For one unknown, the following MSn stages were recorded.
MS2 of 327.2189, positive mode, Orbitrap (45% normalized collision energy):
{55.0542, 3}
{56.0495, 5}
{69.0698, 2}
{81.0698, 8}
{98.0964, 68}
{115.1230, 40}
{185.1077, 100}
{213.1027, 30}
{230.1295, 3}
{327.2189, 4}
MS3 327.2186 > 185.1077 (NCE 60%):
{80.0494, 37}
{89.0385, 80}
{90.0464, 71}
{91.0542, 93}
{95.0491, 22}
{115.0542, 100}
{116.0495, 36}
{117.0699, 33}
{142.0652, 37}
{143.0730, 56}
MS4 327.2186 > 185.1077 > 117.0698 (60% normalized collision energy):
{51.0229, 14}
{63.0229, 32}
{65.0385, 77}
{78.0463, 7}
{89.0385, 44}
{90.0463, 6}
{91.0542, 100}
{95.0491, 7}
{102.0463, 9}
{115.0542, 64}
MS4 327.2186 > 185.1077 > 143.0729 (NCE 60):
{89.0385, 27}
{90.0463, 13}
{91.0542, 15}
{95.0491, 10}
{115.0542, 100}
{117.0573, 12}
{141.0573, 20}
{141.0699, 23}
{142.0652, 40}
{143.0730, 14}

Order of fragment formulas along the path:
C19H27N4O+ -(C7H14N2O)-> C12H13N2+ -(C2H4N)-> C10H9N+
- Adduct: [M+H]+
- what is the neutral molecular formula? C19H26N4O
- Which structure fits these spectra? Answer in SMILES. Cc1cc(C)n(-c2ccc(CC(=O)N3CC(CN)CC3C)cc2)n1
